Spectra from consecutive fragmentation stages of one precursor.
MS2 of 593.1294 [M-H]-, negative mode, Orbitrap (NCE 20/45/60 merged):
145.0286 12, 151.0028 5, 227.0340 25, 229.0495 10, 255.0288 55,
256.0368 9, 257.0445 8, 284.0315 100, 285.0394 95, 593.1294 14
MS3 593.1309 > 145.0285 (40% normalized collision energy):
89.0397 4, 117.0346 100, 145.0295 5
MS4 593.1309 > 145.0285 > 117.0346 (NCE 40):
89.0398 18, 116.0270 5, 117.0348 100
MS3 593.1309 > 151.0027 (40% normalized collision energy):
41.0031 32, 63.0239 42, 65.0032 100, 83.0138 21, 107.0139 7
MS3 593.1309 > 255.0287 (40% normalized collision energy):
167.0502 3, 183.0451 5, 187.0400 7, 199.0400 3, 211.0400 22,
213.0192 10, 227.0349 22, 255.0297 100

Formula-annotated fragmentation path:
C30H25O13- -(C21H20O11)-> C9H5O2- -(CO)-> C8H5O-
C30H25O13- -(C23H22O9)-> C7H3O4-
C30H25O13- -(C16H18O8)-> C14H7O5-
{"formula": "C30H26O13", "np_class": "Shikimates and Phenylpropanoids > Flavonoids", "name": "Tiliroside", "smiles": "c1(C=CC(=O)OCC2OC(Oc3c(-c4ccc(O)cc4)oc4cc(O)cc(O)c4c3=O)C(O)C(O)C2O)ccc(O)cc1"}
